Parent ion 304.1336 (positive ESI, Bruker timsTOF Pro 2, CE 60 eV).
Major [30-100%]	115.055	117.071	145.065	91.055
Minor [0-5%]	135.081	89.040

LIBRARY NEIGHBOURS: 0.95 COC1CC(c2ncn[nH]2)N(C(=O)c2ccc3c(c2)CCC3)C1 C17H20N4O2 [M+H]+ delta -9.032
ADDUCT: [M+H-NH3]+
CANDIDATE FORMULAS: C20H20N2O2 (+1.2 ppm), C18H25O3P (-3.9 ppm), C9H22F2N4O6 (+6.7 ppm); 34 CHNOPSFCl formulas within 10 ppm
FORMULA: C20H20N2O2
FRAGMENTS: 145.065 C10H9O+, 117.071 C9H9+, 115.055 C9H7+, 91.055 C7H7+
SMILES: NC(=O)C1Cc2ccccc2CN1C(=O)c1ccc2c(c1)CCC2
